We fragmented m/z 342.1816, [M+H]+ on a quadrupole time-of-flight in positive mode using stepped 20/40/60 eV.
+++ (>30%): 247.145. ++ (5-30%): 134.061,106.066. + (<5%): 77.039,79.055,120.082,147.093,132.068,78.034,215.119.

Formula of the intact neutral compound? C19H23N3O3. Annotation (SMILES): CCc1cncc(C(=O)N2CC(OC)CC2COc2cccnc2)c1.
